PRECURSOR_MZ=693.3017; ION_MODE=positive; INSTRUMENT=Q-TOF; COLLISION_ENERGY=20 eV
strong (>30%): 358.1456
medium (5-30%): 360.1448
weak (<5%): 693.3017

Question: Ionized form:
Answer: [2M+Na]+
Question: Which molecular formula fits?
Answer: C18H25NO3S
